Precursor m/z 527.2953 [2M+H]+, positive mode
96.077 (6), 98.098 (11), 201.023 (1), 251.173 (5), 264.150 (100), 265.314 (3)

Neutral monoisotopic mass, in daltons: 263.1434. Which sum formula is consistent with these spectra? C14H18FN3O. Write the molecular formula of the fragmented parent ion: C28H37F2N6O2+. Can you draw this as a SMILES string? CN1C2CCC1CN(C(=O)c1ccncc1F)CC2. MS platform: Bruker timsTOF Pro 2. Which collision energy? 20/40/60 eV combined. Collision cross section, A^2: 224.5.
